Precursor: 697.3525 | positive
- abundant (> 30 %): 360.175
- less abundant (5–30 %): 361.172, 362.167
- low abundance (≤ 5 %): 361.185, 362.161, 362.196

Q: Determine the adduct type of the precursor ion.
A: [2M+Na]+
Q: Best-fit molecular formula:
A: C17H27N3O2S
Q: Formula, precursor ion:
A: C34H54N6NaO4S2+
Q: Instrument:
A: Bruker timsTOF Pro 2
Q: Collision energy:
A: 20 eV
Q: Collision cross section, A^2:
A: 258.9
